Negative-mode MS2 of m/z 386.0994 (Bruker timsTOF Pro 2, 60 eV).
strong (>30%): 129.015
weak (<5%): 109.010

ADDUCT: [M+HCOO]-
CANDIDATE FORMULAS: C15H17F2N3O2S (+0.7 ppm), C10H17F6N3OS (+4.5 ppm), C15H20NO6P (-4.8 ppm); 80 CHNOPSFCl formulas within 10 ppm
FORMULA: C15H17F2N3O2S
PRECURSOR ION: C16H18F2N3O4S-
SMILES: Cc1nc(CNC(=O)NCCOc2ccc(F)cc2F)sc1C
